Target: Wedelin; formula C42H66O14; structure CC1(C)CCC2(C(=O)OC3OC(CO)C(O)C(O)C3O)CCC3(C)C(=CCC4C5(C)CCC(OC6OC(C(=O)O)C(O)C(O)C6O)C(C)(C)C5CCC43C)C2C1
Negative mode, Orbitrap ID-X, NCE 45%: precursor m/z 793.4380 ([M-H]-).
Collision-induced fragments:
75.0082 100, 85.0290 52, 113.0239 39, 455.3503 25, 569.3834 48, 631.3846 24
